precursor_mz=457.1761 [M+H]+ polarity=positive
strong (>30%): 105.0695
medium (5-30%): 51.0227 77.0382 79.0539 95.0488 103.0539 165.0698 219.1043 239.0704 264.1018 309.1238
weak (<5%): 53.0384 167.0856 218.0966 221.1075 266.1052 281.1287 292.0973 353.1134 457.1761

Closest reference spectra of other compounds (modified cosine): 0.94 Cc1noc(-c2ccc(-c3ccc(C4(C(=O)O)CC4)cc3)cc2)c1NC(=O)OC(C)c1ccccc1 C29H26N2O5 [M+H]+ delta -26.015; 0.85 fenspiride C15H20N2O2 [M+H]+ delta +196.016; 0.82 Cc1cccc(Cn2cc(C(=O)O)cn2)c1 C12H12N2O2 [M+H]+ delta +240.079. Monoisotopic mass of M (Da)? 456.1685. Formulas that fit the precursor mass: C27H24N2O5 (+0.7 ppm), C20H21F5N6O (-1.9 ppm), C18H29ClF3N4O2P (+4.3 ppm); 129 CHNOPSFCl formulas within 5 ppm. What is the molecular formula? C27H24N2O5. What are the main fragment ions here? 105.0695 C8H9+; 79.0539 C6H7+; 77.0382 C6H5+. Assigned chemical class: Benzene and substituted derivatives / Biphenyls and derivatives. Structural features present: carboxylic acid, carbamate, benzene ring. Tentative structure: Cc1noc(-c2ccc(-c3ccc(CC(=O)O)cc3)cc2)c1NC(=O)OC(C)c1ccccc1. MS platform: Orbitrap ID-X, MSn scans merged into one pseudo-MS2. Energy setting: NCE 15/20/40/60 merged.
